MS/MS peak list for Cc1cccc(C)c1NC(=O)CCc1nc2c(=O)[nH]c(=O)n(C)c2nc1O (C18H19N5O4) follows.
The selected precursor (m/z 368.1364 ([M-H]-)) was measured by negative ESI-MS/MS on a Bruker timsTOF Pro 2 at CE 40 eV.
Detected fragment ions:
135.044; 7
160.051; 8
178.062; 10
203.057; 11 [C9H7N4O2-]
206.044; 66
219.052; 25 [C9H7N4O3-]
221.068; 27 [C9H9N4O3-]
247.047; 18 [C10H7N4O4-]
322.131; 20 [C17H16N5O2-]
325.130; 33
350.125; 31 [C18H16N5O3-]
368.136; 100 [C18H18N5O4-]
